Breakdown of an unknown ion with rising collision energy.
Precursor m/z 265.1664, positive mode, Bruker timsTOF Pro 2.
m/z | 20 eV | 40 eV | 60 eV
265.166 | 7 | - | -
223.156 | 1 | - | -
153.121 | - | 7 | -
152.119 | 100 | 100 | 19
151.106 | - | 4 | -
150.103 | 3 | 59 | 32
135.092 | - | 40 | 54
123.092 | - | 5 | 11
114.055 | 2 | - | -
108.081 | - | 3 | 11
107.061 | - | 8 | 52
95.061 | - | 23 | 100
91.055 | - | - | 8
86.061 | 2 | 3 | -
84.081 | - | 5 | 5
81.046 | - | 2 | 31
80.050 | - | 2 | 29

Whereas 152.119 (C8H14N3+) is the most intense fragment under gentle conditions, 95.061 (C5H7N2+) prevails under harsh ones.
What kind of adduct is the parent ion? [M+H]+
Identify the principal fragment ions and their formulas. 152.119 C8H14N3+; 150.103 C8H12N3+; 135.092 C8H11N2+; 123.092 C7H11N2+; 108.081 C7H10N+; 107.061 C6H7N2+; 95.061 C5H7N2+; 81.046 C4H5N2+
Formula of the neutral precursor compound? C13H20N4O2
Annotation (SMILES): CC(=O)NC(C)C(=O)N1CCC(c2c[nH]cn2)CC1
